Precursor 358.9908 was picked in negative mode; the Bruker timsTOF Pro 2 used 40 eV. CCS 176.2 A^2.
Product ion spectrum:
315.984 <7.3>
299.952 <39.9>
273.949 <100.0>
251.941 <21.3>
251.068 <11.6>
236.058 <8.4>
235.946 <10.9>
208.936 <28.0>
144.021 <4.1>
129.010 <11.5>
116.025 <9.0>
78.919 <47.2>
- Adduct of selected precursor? [M-H]-
- Molecular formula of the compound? C13H9BrN6O2
- Main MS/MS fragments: 251.068 C12H7N6O-, 208.936 C7H2BrN2O-, 129.010 C7HN2O-, 78.919 Br-
- What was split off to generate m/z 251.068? CHBrO
- Structure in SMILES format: Cn1cc(-c2noc(-c3cc(Br)cc4[nH]c(=O)[nH]c34)n2)cn1
